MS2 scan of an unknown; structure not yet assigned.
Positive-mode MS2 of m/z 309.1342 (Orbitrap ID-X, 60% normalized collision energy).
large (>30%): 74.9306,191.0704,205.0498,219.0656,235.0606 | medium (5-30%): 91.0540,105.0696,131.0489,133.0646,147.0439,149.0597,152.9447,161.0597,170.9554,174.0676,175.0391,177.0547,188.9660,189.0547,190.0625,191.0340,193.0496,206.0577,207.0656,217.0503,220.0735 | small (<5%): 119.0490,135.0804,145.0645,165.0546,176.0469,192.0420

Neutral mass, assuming [M+H]+: 309.1342 - 1.0073 = 308.1269 Da.
19 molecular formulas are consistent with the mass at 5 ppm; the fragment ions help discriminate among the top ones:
C9H20N6O4S +0.8 ppm, 70%
C16H20O6 +3.0 ppm, 76%
C10H13FN10O +3.7 ppm, 47%
C14H22F2O3S +3.7 ppm, 48%
Flag: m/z 145.0645 has no C9H20N6O4S-derived formula; C16H20O6 gives C10H9O+.
C16H20O6 was retained as the molecular formula: +3.0 ppm, RDBE 7, best fragment agreement.
Working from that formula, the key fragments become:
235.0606 C12H11O5+, loss of C4H10O
219.0656 C12H11O4+, loss of C4H10O2
207.0656 C11H11O4+, loss of C5H10O2
206.0577 C11H10O4+, loss of C5H11O2
205.0498 C11H9O4+, loss of C5H12O2
193.0496 C10H9O4+, loss of C6H12O2
191.0704 C11H11O3+, loss of C5H10O3
177.0547 C10H9O3+, loss of C6H12O3
175.0391 C10H7O3+, loss of C6H14O3
Pretty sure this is Toddalolactone, C16H20O6, SMILES COc1cc2oc(=O)ccc2c(OC)c1CC(O)C(C)(C)O.
